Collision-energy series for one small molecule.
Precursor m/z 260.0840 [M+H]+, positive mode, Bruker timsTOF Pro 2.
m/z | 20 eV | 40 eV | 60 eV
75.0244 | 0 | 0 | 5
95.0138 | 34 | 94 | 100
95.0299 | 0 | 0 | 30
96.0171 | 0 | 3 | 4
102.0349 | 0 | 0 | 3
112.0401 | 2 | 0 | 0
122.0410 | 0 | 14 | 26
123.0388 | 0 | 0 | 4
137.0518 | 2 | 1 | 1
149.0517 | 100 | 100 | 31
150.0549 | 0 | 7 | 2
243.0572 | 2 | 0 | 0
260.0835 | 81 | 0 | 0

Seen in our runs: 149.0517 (C8H6FN2+) tops the low-energy scan, 95.0138 (C5H3O2+) tops the high-energy scan.
1. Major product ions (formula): 149.0517 C8H6FN2+, 95.0138 C5H3O2+
2. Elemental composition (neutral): C13H10FN3O2
3. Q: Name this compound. N-[(5-fluoro-1H-1,3-benzodiazol-2-yl)methyl]furan-3-carboxamide
4. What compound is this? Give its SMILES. O=C(NCc1nc2cc(F)ccc2[nH]1)c1ccoc1
